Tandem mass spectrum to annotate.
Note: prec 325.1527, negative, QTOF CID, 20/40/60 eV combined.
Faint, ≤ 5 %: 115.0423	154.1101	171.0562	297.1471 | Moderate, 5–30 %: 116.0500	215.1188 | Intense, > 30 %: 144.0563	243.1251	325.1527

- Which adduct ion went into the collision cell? [M-H]-
- Report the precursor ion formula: C15H17N8O-
- MS2 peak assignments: 243.1251 C13H15N4O-; 144.0563 C8H6N3-
- Molecular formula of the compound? C15H18N8O
- Index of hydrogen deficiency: 11
- Proposed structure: CC(C)CN(Cc1nnn[nH]1)C(=O)c1ccc(-n2ccnn2)cc1
- Library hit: N-(2-methylpropyl)-N-[(1H-1,2,3,4-tetrazol-5-yl)methyl]-4-(1H-1,2,3-triazol-1-yl)benzamide
